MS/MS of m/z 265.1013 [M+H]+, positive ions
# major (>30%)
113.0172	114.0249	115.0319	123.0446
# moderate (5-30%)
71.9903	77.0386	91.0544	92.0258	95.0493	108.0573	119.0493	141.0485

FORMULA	C13H16N2O2S
NAME	2-{[2-(4-methoxyphenoxy)ethyl]sulfanyl}-1-methyl-1H-imidazole
SMILES	COc1ccc(OCCSc2nccn2C)cc1
INSTRUMENT	Bruker timsTOF Pro 2
COLLISION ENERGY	40 eV
CCS	159.9
